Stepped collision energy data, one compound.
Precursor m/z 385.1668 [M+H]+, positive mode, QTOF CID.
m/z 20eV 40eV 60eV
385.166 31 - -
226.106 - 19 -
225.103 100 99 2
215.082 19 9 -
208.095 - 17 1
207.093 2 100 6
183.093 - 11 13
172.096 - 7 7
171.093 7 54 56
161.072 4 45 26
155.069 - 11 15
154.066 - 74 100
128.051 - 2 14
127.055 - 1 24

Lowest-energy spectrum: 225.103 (C14H13N2O+) on top. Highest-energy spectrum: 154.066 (C11H8N+) on top.
Annotate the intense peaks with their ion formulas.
225.103 C14H13N2O+; 215.082 C12H11N2O2+; 207.093 C14H11N2+; 183.093 C12H11N2+; 171.093 C11H11N2+; 161.072 C9H9N2O+; 154.066 C11H8N+
Which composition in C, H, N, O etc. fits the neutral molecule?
C23H20N4O2
Connectivity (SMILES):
Cc1cccc2c(=O)n(CCC(=O)Nc3ccc(-c4ccccc4)cn3)cnc12
Title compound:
3-(8-methyl-4-oxo-3,4-dihydroquinazolin-3-yl)-N-(5-phenylpyridin-2-yl)propanamide
